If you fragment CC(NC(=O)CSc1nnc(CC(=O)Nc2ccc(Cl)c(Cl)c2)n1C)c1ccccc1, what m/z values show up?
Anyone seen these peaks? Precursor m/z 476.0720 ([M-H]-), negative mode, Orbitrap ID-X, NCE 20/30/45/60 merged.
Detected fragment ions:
ABUNDANT [30-100%]	57.9751 [CNS-], 127.0203, 289.1121 [C14H17N4OS-]
LESS ABUNDANT [5-30%]	114.0125 [C3H4N3S-], 142.0437 [C5H8N3S-], 168.0229 [C8H7ClNO-], 283.0152 [C11H9Cl2N4O-], 476.0713 [C21H20Cl2N5O2S-]
